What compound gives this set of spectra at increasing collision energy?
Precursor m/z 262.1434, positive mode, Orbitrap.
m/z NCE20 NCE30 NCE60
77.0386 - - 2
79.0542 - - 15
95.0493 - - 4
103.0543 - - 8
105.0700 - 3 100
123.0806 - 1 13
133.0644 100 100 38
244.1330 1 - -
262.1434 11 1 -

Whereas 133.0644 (C9H9O+) is the most intense fragment under gentle conditions, 105.0700 (C8H9+) prevails under harsh ones.
1. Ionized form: [M+H]+
2. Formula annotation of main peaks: 133.0644 C9H9O+, 105.0700 C8H9+, 79.0542 C6H7+
3. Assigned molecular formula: C15H19NO3
4. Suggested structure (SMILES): C1(C(=O)O)CCCN(C(=O)c2c(C)cccc2C)C1
